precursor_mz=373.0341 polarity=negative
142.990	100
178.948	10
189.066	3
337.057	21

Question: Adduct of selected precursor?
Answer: [M+Cl]-
Question: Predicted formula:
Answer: C13H14ClF3N2O3
Question: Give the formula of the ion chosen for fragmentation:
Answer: C13H14Cl2F3N2O3-
Question: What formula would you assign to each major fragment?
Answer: 337.057 C13H13ClF3N2O3-
Question: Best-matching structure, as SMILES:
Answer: CCC(C)NC(=O)NC1(C(F)(F)F)Oc2ccc(Cl)cc2O1
Question: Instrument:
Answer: Orbitrap ID-X
Question: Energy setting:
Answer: NCE 20%
